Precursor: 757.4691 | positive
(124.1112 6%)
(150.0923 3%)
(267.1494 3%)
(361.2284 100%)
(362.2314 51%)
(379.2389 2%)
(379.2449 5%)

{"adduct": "[2M+H]+", "formula": "C24H30N2O2", "smiles": "O=C(NCC(Cc1ccccc1)c1ccccc1)N1CCC(O)(C2CC2)CC1", "instrument": "Bruker timsTOF Pro 2", "collision_energy": "40 eV", "ccs": "271.6"}
